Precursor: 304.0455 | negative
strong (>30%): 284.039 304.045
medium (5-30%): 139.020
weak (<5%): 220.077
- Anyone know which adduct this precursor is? [M-H]-
- Deduce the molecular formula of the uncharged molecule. C12H13F2NO4S
- Annotated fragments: 284.039 C12H11FNO4S-
- What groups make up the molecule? amide, sulfonamide, benzene ring, aryl fluoride
- What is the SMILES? Cc1cc(F)c(S(=O)(=O)NC(=O)C2(C)COC2)cc1F
- MS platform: Orbitrap ID-X
- CE: NCE 20%
